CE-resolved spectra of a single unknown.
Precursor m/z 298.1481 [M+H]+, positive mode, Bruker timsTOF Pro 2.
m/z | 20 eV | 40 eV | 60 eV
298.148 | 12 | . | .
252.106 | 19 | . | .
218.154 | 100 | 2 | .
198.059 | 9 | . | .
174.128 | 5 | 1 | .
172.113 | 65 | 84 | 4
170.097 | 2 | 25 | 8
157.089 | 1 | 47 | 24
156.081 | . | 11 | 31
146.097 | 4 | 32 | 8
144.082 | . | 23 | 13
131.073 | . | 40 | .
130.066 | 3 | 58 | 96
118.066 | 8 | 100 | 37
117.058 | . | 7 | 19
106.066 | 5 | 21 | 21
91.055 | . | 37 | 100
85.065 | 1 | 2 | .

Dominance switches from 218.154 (C14H20NO+) to 91.055 (C7H7+) across the collision energy range.
{"fragments": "252.106 C13H18NO2S+, 218.154 C14H20NO+, 172.113 C12H14N+, 170.097 C12H12N+, 157.089 C11H11N+, 156.081 C11H10N+, 146.097 C10H12N+, 144.082 C10H10N+", "formula": "C15H23NO3S", "smiles": "CCOC1CC(CNc2ccccc2CS(C)(=O)=O)C1"}
